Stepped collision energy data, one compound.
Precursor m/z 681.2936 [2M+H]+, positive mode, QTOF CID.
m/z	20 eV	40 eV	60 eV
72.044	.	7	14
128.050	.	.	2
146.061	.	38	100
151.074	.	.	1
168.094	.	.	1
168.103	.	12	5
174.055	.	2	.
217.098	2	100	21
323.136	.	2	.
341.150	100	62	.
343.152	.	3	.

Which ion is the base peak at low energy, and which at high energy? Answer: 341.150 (C19H21N2O4+) and 146.061 (C9H8NO+), respectively.
{"fragments": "341.150 C19H21N2O4+, 217.098 C12H13N2O2+, 168.103 C9H14NO2+, 146.061 C9H8NO+, 72.044 C3H6NO+", "formula": "C19H20N2O4", "smiles": "COc1ccc(OCCNC(=O)C2CC(=O)Nc3ccccc32)cc1"}
